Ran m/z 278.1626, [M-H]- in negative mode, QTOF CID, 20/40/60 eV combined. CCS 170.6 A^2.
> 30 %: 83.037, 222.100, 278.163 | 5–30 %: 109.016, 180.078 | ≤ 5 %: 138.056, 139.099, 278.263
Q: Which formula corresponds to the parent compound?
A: C13H21N5O2
Q: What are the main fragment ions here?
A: 222.100 C9H12N5O2-, 109.016 C3HN4O-, 83.037 C2H3N4-
Q: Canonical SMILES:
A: C1C(C(=O)Nc2ncnn2C(C)(C)C)CC(=O)N1CC
